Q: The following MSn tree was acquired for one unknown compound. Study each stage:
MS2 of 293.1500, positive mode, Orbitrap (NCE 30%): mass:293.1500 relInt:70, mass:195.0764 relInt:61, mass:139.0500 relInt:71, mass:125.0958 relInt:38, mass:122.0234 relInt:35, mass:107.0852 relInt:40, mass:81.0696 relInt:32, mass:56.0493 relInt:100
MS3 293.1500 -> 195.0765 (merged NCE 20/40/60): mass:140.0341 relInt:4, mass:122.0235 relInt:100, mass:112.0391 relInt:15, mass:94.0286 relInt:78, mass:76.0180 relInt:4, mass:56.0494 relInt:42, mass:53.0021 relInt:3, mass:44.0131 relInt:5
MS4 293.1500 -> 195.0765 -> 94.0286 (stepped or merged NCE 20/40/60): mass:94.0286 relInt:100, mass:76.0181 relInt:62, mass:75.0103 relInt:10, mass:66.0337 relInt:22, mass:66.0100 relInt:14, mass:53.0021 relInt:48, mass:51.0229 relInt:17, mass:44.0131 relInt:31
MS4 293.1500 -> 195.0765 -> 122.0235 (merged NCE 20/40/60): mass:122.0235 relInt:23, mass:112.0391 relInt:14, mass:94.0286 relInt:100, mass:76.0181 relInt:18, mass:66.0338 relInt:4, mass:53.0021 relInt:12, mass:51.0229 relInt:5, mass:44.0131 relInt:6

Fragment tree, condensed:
C15H21N2O4+ -(C6H10O)-> C9H11N2O3+ -(C4H7NO2)-> C5H4NO+
C15H21N2O4+ -(C6H10O)-> C9H11N2O3+ -(C3H7NO)-> C6H4NO2+
{"adduct": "[M+H]+", "formula": "C15H20N2O4", "smiles": "O=C(NC1CCOC2(CCOCC2)C1)c1cncc(O)c1"}
